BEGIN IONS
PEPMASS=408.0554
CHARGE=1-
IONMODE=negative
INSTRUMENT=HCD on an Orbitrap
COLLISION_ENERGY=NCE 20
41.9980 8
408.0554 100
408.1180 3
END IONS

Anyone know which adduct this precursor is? [M-H]-. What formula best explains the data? C21H13ClFN3O3. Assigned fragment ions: 41.9980 CNO-. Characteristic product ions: 41.9980 = cyanate. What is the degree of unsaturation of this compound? 16. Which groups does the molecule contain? ketone; benzene ring; pyridine; aryl fluoride; aryl chloride. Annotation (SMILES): O=C(Cn1cccc(-c2nc(-c3ccccc3Cl)no2)c1=O)c1ccc(F)cc1.
